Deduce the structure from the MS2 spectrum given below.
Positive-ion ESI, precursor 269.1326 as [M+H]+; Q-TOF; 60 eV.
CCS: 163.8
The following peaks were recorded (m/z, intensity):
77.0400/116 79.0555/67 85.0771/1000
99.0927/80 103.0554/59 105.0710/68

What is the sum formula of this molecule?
C13H20N2O2S
Give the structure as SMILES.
Cc1ccc(S(=O)(=O)N2CCNC(C)C2)cc1C
